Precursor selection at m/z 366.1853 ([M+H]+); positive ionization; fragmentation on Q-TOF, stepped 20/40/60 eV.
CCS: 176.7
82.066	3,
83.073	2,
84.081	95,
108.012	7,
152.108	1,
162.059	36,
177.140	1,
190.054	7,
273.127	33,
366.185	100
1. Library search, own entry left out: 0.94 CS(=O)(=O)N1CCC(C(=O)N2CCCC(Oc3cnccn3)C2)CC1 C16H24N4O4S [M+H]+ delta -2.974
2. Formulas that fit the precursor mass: C15H28FN3O4S (-1.2 ppm), C18H27N3O3S (+1.9 ppm), C12H28N7O2PS (+4.8 ppm), C23H27NOS (-9.1 ppm); 52 CHNOPSFCl formulas within 10 ppm
3. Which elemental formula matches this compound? C18H27N3O3S
4. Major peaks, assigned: 273.127 C12H21N2O3S+; 162.059 C6H12NO2S+; 84.081 C5H10N+
5. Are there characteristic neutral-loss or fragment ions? 84.081 = tetrahydropyridinium (piperidine type)
6. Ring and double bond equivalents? 7
7. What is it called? 1-(1-methanesulfonylpiperidine-4-carbonyl)-N-phenylpiperidin-3-amine
8. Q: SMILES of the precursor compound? CS(=O)(=O)N1CCC(C(=O)N2CCCC(Nc3ccccc3)C2)CC1
